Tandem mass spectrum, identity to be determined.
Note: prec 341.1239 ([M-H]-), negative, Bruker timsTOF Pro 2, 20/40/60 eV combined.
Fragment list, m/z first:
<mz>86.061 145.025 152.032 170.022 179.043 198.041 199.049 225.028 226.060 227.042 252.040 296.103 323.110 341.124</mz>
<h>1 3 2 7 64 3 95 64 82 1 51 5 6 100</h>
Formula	C15H17F3N4O2
Smiles	N(C)(C(=O)Nc1cnn(-c2ccc(C(F)(F)F)cc2)c1)C(C)CO
